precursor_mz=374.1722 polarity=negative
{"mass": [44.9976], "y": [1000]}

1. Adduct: [M+HCOO]-
2. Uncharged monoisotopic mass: 329.1739
3. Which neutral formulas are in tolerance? C18H23N3O3 (+0.2 ppm), C10H25ClFN7O2 (-0.7 ppm), C13H24ClN7O (+2.8 ppm); 18 CHNOPSFCl formulas within 5 ppm
4. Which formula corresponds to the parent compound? C18H23N3O3
5. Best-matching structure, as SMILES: COc1cc2c(cc1OC)C(NC(=O)CCCn1cccn1)CC2
6. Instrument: Orbitrap ID-X
7. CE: 20% (normalized)
